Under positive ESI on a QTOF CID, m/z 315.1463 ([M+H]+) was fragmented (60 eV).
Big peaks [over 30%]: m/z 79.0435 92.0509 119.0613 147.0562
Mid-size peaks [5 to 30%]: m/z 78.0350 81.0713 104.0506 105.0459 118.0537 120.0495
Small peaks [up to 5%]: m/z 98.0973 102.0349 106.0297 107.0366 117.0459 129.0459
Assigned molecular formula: C16H18N4O3
Suggested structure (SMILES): NC(=O)C1(NC(=O)c2cc(-c3ccncc3)on2)CCCCC1
